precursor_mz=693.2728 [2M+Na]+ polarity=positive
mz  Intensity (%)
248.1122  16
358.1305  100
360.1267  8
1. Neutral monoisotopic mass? 335.1416
2. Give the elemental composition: C15H21N5O2S
3. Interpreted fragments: 248.1122 C9H15N5NaO2+
4. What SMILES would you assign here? Cn1cnnc1C1CN(CC(=O)NC(C)c2cccs2)CCO1
5. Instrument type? Bruker timsTOF Pro 2
6. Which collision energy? 60 eV
7. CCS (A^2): 248.5
